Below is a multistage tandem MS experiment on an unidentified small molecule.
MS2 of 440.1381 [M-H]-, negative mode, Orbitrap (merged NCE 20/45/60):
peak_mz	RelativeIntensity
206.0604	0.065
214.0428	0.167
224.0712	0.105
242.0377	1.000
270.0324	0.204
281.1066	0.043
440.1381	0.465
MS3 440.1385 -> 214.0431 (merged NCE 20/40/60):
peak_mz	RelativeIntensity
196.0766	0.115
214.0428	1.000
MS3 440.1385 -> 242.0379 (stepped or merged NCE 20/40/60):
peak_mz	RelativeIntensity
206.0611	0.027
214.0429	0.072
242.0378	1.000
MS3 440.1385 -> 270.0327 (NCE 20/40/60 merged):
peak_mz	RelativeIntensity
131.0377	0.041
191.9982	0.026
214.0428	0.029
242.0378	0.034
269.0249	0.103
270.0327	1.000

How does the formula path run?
C23H23ClN3O4- -(C10H14N2O4)-> C13H9ClN-
C23H23ClN3O4- -(C9H14N2O3)-> C14H9ClNO-
C23H23ClN3O4- -(C8H14N2O2)-> C15H9ClNO2-
FORMULA	C23H24ClN3O4
SMILES	O=C1C(=O)N(CCCN2CCOCC2)C(c2cccnc2)C1=C(O)c1ccc(Cl)cc1
